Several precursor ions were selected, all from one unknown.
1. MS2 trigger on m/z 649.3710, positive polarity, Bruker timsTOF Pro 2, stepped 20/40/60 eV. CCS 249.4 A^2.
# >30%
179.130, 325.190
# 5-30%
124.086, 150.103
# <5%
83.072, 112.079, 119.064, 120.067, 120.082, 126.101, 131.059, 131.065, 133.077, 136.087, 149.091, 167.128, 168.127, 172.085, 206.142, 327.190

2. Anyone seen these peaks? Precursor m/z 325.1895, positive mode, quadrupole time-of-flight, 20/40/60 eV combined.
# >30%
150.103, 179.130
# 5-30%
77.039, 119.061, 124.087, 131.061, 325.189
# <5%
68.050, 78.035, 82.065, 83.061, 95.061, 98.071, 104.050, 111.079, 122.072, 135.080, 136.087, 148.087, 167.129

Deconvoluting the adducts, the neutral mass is 324.1819 from 649.3710 as [2M+H]+, 324.1822 from 325.1895 as [M+H]+.
Q: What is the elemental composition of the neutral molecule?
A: C16H20N8
Q: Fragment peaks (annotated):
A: from the [M+H]+ precursor, 179.130 C9H15N4+; 150.103 C8H12N3+; 131.061 C8H7N2+; 124.087 C6H10N3+; 77.039 C6H5+
Q: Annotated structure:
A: CCc1nc2n(n1)CC(NCc1nnnn1-c1ccccc1)CC2
